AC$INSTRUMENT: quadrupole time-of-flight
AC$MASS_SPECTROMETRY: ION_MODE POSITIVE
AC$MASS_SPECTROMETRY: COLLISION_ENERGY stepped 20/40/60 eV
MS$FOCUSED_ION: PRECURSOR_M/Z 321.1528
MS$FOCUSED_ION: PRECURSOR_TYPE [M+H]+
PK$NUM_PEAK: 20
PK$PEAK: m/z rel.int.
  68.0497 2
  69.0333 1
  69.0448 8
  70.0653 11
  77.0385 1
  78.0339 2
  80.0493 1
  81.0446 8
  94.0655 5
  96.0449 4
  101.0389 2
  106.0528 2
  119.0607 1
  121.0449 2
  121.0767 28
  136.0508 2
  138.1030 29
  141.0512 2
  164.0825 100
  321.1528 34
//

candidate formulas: C16H18F2N4O (+2.0 ppm), C10H20N6O6 (+3.4 ppm), C16H26F2S2 (+3.5 ppm), C14H24O8 (-5.0 ppm), C19H17FN4 (+5.6 ppm); 36 CHNOPSFCl formulas within 10 ppm
formula: C16H18F2N4O
fragments: 164.0825 C8H10N3O+; 138.1030 C7H12N3+; 70.0653 C4H8N+
smiles: O=C(NCCc1cc(F)ccc1F)N1CCC(n2cccn2)C1
